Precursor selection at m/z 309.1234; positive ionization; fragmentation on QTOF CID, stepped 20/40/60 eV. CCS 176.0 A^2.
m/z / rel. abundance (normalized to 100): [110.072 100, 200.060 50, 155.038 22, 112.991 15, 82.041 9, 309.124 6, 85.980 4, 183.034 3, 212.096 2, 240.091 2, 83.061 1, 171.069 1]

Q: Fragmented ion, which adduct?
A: [M+H]+
Q: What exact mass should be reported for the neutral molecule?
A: 308.1152
Q: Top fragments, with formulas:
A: 200.060 C8H11ClN3O+; 155.038 C7H8ClN2+; 112.991 C4H2ClN2+; 110.072 C5H8N3+
Q: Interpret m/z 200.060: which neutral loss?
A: C5H7N3
Q: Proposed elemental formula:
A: C13H17ClN6O
Q: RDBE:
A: 8
Q: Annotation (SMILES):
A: CC(C)c1ncc(Cl)c(C(=O)NC(C)(C)c2nnc[nH]2)n1
Q: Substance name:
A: 5-chloro-2-(propan-2-yl)-N-[2-(4H-1,2,4-triazol-3-yl)propan-2-yl]pyrimidine-4-carboxamide
